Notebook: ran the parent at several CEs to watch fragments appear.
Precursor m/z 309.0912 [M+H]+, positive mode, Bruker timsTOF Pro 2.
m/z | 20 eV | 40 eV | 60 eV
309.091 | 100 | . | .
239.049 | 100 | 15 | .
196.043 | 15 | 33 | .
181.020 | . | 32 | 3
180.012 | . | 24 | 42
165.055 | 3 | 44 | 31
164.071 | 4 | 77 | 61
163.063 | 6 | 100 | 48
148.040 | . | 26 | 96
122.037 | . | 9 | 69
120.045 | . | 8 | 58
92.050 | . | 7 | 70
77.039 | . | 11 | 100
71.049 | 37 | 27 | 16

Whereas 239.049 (C10H11N2O3S+) is the most intense fragment under gentle conditions, 77.039 (C6H5+) prevails under harsh ones.
Q: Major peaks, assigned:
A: 239.049 C10H11N2O3S+; 122.037 C7H6O2+; 77.039 C6H5+; 71.049 C4H7O+
Q: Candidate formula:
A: C14H16N2O4S
Q: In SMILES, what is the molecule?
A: COc1ccc(-c2nnc(SC3CCOC3)o2)cc1OC
Q: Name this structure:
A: 2-(3,4-dimethoxyphenyl)-5-(oxolan-3-ylsulfanyl)-1,3,4-oxadiazole
